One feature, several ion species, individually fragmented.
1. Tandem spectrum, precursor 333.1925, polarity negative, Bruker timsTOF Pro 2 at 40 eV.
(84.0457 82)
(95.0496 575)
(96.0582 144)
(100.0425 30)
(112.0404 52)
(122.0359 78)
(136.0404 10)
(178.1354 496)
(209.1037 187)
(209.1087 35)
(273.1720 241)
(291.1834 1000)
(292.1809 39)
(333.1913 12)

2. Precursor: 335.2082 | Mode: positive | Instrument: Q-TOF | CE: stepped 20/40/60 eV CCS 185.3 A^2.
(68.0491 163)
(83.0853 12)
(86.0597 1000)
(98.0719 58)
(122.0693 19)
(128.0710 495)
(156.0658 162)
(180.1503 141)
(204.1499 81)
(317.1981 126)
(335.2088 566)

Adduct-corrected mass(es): 334.1998 from 333.1925 as [M-H]-, 334.2009 from 335.2082 as [M+H]+.
1. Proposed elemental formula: C17H26N4O3
2. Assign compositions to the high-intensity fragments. from the [M-H]- precursor, 291.1834 C15H23N4O2-, 273.1720 C15H21N4O-, 209.1037 C9H13N4O2-, 178.1354 C10H16N3-, 95.0496 C6H7O-
3. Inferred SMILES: CC(=O)N1CC(O)CC1C(=O)Nc1cc(C)n(C2CCCCC2)n1
